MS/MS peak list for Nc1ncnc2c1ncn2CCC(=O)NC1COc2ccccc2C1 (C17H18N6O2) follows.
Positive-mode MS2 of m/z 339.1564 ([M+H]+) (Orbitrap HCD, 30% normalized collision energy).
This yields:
m/z:56.0493, RelativeIntensity:7
m/z:98.0710, RelativeIntensity:7
m/z:133.0646, RelativeIntensity:29
m/z:136.0616, RelativeIntensity:100
m/z:190.0723, RelativeIntensity:50
m/z:204.1019, RelativeIntensity:52
m/z:339.1560, RelativeIntensity:18
